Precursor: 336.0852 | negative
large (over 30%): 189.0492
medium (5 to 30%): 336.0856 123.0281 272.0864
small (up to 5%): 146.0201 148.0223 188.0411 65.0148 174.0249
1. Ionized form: [M-H]-
2. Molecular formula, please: C15H19N3O2S2
3. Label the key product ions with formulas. 272.0864 C14H14N3OS-, 189.0492 C10H9N2S-, 188.0411 C10H8N2S-
4. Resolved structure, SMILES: S(C)(=O)CC(C)NC(=O)Nc1nc(C)c(-c2ccccc2)s1
5. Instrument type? Bruker timsTOF Pro 2
6. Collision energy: 20/40/60 eV combined
7. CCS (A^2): 185.4
